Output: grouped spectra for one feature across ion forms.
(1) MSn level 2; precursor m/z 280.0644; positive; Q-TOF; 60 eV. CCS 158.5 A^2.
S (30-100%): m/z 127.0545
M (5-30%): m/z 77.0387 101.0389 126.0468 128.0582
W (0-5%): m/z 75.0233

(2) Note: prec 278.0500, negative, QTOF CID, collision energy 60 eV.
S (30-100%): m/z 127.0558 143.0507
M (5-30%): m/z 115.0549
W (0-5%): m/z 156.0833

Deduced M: 279.0571 from 280.0644 as [M+H]+; 279.0573 from 278.0500 as [M-H]-.
- Neutral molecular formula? C13H13NO4S
- Assigned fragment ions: from the [M-H]- precursor, 127.0558 C10H7-
- Which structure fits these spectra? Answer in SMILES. c1cc(S(=O)(=O)N(C)CC(=O)O)cc2ccccc12
